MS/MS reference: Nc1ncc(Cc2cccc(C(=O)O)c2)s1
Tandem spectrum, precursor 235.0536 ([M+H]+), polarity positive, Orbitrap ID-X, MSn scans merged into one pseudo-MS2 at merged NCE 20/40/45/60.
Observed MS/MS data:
51.023:27% 77.038:37%(C6H5+) 79.054:21%(C6H7+) 86.006:51%(C3H4NS+) 95.049:36%(C6H7O+) 103.054:41%(C8H7+) 107.049:69%(C7H7O+) 113.017:59%(C4H5N2S+) 130.065:55% 135.044:100%(C8H7O2+) 217.043:61%(C11H9N2OS+) 235.053:66%(C11H11N2O2S+)
